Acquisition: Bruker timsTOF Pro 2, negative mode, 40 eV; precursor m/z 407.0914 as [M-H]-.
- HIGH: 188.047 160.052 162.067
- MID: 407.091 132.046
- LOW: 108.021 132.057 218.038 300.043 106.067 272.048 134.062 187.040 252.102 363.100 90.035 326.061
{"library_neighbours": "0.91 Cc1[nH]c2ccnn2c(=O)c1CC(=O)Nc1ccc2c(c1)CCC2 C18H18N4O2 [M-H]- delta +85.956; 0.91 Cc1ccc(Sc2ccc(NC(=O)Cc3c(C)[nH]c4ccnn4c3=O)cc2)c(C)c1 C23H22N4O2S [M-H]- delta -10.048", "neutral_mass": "408.0989", "candidate_formulas": "C21H17ClN4O3 (-0.6 ppm), C14H24F3O6PS (+0.8 ppm), C10H19ClF2N6O7 (+3.7 ppm), C16H22F6OS2 (-7.2 ppm), C14H11F3N10O2 (-7.8 ppm); 219 CHNOPSFCl formulas within 10 ppm", "formula": "C21H17ClN4O3", "fragments": "188.047 C9H6N3O2-; 162.067 C8H8N3O-; 160.052 C8H6N3O-", "smiles": "Cc1[nH]c2ccnn2c(=O)c1CC(=O)Nc1ccc(Oc2ccccc2Cl)cc1", "name": "N-[4-(2-chlorophenoxy)phenyl]-2-{5-methyl-7-oxo-4H,7H-pyrazolo[1,5-a]pyrimidin-6-yl}acetamide"}
